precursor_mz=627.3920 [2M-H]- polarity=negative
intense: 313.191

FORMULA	C19H26N2O2
PRECURSOR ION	C38H51N4O4-
FRAGMENTS	313.191 C19H25N2O2-
INSTRUMENT	Bruker timsTOF Pro 2
COLLISION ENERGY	stepped 20/40/60 eV
CCS	248.4
